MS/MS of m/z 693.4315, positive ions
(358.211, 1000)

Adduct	[2M+Na]+
Neutral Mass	335.2209
Formula	C18H29N3O3
Fragments	358.211 C18H29N3NaO3+
Instrument	Bruker timsTOF Pro 2
Collision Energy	40 eV
Ccs	254.9
